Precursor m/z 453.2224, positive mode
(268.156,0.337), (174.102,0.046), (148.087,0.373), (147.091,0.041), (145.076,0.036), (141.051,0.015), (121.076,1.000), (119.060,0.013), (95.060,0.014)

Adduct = [M+H]+
Formula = C24H26F2N6O
Rdbe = 14
Smiles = CC(NC(=O)CCc1ccc(F)c(F)c1)c1cncc(N2CCN(c3ccccn3)CC2)n1
Instrument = Orbitrap ID-X
Collision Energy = 45% (normalized)
